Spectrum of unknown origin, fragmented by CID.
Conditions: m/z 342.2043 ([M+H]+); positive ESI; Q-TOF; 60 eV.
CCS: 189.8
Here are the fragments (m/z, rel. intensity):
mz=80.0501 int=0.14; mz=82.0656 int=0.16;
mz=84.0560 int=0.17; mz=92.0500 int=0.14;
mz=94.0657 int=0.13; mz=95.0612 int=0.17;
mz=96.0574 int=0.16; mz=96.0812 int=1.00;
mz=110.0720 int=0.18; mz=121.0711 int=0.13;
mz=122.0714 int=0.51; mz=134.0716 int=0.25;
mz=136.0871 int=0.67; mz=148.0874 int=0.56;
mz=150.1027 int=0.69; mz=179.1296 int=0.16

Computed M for [M+H]+: 342.2043 - 1.0073 = 341.1970
Candidates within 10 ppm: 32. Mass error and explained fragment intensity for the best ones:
C14H24FN7O2 -1.5 ppm, 100%
C17H23N7O +1.8 ppm, 100%
C14H27N7OS -8.1 ppm, 100%
Candidate C17H23N7O preferred (+1.8 ppm, RDBE 10); candidates such as C14H24FN7O2 achieve the same coverage only with more heteroatom kinds.
Diagnostic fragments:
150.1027 C8H12N3+, loss of C9H12N4O
148.0874 C8H10N3+, loss of C9H14N4O
136.0871 C7H10N3+, loss of C10H14N4O
122.0714 C6H8N3+, loss of C11H16N4O
96.0812 C6H10N+, loss of C11H14N6O
Structure: Cc1c(-c2cc(CN3CCCCC3c3n[nH]c(C)n3)on2)cnn1C (C17H23N7O).
